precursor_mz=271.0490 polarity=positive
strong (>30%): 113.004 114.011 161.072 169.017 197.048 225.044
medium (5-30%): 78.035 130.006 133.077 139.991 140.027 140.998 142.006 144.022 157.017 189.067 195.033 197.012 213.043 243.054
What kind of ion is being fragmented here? [M+H]+. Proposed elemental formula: C11H11ClN2O4. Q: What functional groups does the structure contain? carboxylic acid; amide; pyridine; aryl chloride. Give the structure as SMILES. O=C(NC1CCOC1C(=O)O)c1ccncc1Cl. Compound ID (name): rac-(2R,3S)-3-(3-chloropyridine-4-amido)oxolane-2-carboxylic acid. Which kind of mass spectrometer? Bruker timsTOF Pro 2. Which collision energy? 40 eV. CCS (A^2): 161.5.
